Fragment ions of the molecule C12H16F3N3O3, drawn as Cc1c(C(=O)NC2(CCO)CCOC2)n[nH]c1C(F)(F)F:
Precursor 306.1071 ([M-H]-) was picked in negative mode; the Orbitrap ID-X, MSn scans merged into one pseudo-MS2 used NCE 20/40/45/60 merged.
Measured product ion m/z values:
50.003; 3 / 52.019; 4 = C3H2N- / 54.999; 4 / 61.008; 2 / 62.004; 100 = C4N- / 64.007; 10 / 65.014; 22 / 76.000; 3 / 79.030; 8 = C4H3N2- / 81.002; 4 /
82.010; 9 / 88.007; 3 = C5N2- / 89.015; 18 = C5HN2- / 109.021; 88 = C5H2FN2- / 129.027; 42 = C5H3F2N2- / 149.033; 65 = C5H4F3N2- / 306.107; 16 = C12H15F3N3O3-
